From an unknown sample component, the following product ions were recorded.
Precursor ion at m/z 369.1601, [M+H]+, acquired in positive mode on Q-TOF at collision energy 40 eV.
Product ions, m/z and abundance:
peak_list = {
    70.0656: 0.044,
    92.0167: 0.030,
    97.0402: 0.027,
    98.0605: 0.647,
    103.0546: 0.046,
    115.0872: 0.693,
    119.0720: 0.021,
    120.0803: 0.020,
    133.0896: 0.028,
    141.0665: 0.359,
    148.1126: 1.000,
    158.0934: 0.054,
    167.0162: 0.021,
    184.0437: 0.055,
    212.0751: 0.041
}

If [M+H]+ is correct, the neutral compound is 369.1601 - 1.0073 = 368.1528 Da.
formula_candidates=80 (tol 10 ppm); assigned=C16H24N4O4S; error=+2.7 ppm; rdbe=7
Top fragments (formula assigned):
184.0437 C8H10NO2S+, loss of C8H15N3O2
158.0934 C6H12N3O2+, loss of C10H13NO2S
141.0665 C6H9N2O2+, loss of C10H16N2O2S
115.0872 C5H11N2O+, loss of C11H14N2O3S
103.0546 C8H7+, loss of C8H18N4O4S
98.0605 C5H8NO+, loss of C11H17N3O3S
70.0656 C4H8N+, loss of C12H17N3O4S; pyrrolinium (proline/pyrrolidine immonium)
Pretty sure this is CC(NC(=O)NCC1CCC(=O)N1)c1ccc(S(=O)(=O)N(C)C)cc1 - formula checks out as C16H24N4O4S.
